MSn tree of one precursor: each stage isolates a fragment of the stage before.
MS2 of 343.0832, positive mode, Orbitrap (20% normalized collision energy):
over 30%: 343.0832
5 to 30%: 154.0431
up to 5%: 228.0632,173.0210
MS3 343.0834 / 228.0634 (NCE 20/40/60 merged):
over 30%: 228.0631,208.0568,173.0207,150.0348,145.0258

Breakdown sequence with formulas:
C14H14F3N4OS+, minus C3H5N3S gives C11H9F3NO+
Adduct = [M+H]+
Formula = C14H13F3N4OS
Smiles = Cc1nnc(N2CC(NC(=O)c3ccccc3C(F)(F)F)C2)s1
